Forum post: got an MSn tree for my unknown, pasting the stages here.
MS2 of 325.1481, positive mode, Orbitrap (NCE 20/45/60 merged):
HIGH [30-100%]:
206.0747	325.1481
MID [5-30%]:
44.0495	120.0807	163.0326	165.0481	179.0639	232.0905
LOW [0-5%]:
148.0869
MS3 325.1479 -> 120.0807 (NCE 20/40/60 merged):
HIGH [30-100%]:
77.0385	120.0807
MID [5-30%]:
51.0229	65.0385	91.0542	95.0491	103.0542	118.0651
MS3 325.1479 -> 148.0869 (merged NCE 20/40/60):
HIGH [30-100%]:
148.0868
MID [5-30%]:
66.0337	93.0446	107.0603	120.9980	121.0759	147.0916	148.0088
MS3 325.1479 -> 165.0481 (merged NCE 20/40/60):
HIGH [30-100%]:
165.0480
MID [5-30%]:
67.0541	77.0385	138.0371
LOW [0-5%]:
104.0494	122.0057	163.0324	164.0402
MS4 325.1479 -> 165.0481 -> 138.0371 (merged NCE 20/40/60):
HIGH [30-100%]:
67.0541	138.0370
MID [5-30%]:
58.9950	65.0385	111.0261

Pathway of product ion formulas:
C18H21N4S+ -(C10H11N3S)-> C8H10N+
C18H21N4S+ -(C10H12N2)-> C8H9N2S+ -(CHN)-> C7H8NS+
Q: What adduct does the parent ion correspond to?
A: [M+H]+
Q: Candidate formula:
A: C18H20N4S
Q: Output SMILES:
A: Cc1sc2ncnc(N3CCN(c4ccccc4)CC3)c2c1C
